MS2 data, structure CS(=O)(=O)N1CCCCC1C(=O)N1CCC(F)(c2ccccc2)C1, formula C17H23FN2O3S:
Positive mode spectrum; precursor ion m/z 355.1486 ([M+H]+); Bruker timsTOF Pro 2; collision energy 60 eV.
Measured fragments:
DOMINANT, over 30% | 84.0812 [C5H10N+]
INTERMEDIATE, 5 to 30% | 83.0733 [C5H9N+]; 162.0590 [C6H12NO2S+]
MINOR, up to 5% | 78.9854 [CH3O2S+]; 82.0657 [C5H8N+]; 117.0704 [C9H9+]; 129.0703 [C10H9+]; 146.0971
CCS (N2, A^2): 181.0
